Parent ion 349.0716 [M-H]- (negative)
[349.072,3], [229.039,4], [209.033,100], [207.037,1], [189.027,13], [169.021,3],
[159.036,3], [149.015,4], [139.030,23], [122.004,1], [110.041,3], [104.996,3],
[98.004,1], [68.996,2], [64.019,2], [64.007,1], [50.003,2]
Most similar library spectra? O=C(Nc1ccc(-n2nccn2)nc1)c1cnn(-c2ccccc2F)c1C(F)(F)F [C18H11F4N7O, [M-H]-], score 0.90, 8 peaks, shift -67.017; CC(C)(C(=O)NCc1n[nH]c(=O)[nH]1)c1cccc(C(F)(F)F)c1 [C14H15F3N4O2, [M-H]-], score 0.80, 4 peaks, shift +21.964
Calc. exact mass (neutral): 350.0791
Candidate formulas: C12H24ClFO4S2 (+0.1 ppm), C20H14O6 (-0.5 ppm), C16H10F4N4O (-0.6 ppm); 62 CHNOPSFCl formulas within 5 ppm
Give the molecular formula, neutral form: C16H10F4N4O
Fragmentation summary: 209.033 C10H4F3N2-, 189.027 C10H3F2N2-, 139.030 C9H3N2-
Which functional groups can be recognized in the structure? amide, benzene ring, pyridine, pyrazole, trifluoromethyl, aryl fluoride
Which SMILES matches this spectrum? n1(-c2ccccc2F)ncc(C(=O)Nc2ccncc2)c1C(F)(F)F
Which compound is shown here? 1-(2-fluorophenyl)-N-(pyridin-4-yl)-5-(trifluoromethyl)-1H-pyrazole-4-carboxamide
MS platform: Orbitrap ID-X, MSn scans merged into one pseudo-MS2
CE: merged NCE 20/30/40/60
